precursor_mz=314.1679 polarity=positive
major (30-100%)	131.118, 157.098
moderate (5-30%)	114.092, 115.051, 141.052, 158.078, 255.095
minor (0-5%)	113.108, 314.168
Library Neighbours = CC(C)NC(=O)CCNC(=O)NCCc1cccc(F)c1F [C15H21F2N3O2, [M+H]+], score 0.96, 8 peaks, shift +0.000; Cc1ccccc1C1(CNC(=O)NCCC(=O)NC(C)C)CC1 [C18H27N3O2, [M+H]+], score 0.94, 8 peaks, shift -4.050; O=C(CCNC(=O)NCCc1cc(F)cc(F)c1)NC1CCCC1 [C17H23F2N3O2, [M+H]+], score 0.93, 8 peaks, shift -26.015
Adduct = [M+H]+
Formula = C15H21F2N3O2
Fragments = 158.078 C8H10F2N+; 157.098 C7H13N2O2+; 131.118 C6H15N2O+
Groups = amide; urea; benzene ring; aryl fluoride
Smiles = Fc1ccc(CCNC(=O)NCCC(=O)NC(C)C)c(F)c1
Name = 3-({[2-(2,4-difluorophenyl)ethyl]carbamoyl}amino)-N-(propan-2-yl)propanamide
Instrument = Bruker timsTOF Pro 2
Collision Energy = 20 eV
Ccs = 171.2
